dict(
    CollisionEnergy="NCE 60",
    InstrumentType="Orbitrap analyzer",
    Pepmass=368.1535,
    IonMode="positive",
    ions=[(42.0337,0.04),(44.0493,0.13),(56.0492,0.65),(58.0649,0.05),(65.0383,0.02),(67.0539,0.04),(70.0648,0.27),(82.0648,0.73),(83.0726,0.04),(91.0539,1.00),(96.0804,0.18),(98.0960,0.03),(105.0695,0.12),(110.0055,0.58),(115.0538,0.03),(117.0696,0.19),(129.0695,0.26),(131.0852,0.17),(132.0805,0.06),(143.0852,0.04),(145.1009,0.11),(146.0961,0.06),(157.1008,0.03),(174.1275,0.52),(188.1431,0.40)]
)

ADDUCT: [M+H]+
NEUTRAL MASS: 367.1467
FRAGMENTS: 188.1431 C13H18N+; 174.1275 C12H16N+; 91.0539 C7H7+; 82.0648 C5H8N+; 56.0492 C3H6N+
DIAGNOSTIC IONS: 91.0539 = benzyl/tropylium
FORMULA: C19H21N5OS
SMILES: O=C(Cn1nnnc1-c1ccsc1)N1CCC(Cc2ccccc2)CC1
